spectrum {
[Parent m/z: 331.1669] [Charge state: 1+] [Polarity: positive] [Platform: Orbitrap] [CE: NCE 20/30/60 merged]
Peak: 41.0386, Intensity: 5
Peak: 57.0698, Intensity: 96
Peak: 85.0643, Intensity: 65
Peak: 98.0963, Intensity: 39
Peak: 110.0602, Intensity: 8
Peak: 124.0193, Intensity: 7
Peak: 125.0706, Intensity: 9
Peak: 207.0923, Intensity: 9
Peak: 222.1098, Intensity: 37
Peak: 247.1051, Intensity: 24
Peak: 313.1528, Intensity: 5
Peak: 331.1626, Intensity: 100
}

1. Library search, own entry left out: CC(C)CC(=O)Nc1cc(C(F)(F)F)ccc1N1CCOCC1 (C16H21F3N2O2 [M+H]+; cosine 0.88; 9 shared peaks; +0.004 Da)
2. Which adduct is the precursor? [M+H]+
3. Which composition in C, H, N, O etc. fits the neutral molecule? C19H18N6
4. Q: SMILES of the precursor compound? c1cnc2nc(C3CCN(c4nccn5nccc45)CC3)ccc2c1
